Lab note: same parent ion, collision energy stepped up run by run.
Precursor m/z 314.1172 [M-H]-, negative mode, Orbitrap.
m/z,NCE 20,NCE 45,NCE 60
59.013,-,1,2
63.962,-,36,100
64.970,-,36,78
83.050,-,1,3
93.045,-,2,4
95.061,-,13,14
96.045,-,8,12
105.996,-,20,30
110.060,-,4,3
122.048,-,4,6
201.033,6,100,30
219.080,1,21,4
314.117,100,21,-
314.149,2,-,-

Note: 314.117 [C13H20N3O4S-] is the top peak at low CE, replaced by 63.962 [O2S-] once the energy is high.
Fragments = 219.080 C8H15N2O3S-, 201.033 C7H9N2O3S-, 105.996 C2H4NO2S-, 96.045 C5H6NO-, 95.061 C5H7N2-, 64.970 HO2S-, 63.962 O2S-
Formula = C13H21N3O4S
Smiles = Cc1noc(C)c1S(=O)(=O)NC1CN(C2CCOCC2)C1
Name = 3,5-Dimethyl-N-[1-(oxan-4-yl)azetidin-3-yl]-1,2-oxazole-4-sulfonamide
